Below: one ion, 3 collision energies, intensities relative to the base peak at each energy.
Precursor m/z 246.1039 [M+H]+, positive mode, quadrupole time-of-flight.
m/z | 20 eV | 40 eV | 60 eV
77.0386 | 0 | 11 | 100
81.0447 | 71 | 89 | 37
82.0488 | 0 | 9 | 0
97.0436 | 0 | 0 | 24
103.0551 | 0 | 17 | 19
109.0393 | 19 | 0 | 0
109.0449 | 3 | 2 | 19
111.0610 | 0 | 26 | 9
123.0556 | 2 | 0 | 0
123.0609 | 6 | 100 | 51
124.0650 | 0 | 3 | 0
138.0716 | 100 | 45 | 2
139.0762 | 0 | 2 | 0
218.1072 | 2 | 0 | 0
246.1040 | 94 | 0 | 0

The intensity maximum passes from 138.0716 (C8H9FN+) at low energy to 77.0386 (C6H5+) at high energy.
Assign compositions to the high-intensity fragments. 138.0716 C8H9FN+, 123.0609 C8H8F+, 111.0610 C7H8F+, 109.0449 C7H6F+, 109.0393 C5H5N2O+, 97.0436 C6H6F+, 81.0447 C4H5N2+, 77.0386 C6H5+. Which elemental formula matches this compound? C13H12FN3O. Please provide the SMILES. c1cncc(C(=O)NCc2ccc(F)c(C)c2)n1. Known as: N-[(4-fluoro-3-methylphenyl)methyl]pyrazine-2-carboxamide.
